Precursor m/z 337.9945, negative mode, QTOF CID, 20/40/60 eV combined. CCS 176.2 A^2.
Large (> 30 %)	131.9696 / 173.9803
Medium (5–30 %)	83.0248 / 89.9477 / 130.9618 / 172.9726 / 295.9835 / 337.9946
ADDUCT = [M-H]-
FORMULA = C12H10ClN5OS2
NEUTRAL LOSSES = C2H2O (ketene) to 295.9835
SMILES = CC(=O)Nc1nnc(SCc2nc3cc(Cl)ccc3[nH]2)s1
